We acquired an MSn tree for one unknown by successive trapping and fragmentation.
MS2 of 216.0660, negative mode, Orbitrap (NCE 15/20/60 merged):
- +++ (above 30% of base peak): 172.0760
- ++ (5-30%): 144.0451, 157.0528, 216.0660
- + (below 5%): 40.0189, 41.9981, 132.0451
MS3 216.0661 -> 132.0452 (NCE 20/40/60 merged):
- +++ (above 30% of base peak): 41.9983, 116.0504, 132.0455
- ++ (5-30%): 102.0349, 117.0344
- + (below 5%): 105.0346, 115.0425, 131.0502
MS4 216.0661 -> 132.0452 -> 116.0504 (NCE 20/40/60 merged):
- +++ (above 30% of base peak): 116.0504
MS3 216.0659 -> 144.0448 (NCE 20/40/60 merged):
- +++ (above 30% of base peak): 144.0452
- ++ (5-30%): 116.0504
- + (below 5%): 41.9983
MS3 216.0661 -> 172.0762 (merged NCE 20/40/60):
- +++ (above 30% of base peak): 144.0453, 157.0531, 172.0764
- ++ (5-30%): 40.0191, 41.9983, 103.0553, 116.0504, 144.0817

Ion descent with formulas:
C12H10NO3- -(C3H4O2)-> C9H6NO-
C12H10NO3- -(CO2)-> C11H10NO-
1. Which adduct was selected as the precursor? [M-H]-
2. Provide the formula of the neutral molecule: C12H11NO3
3. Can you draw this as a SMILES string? CC(C(=O)O)n1ccc2ccccc2c1=O
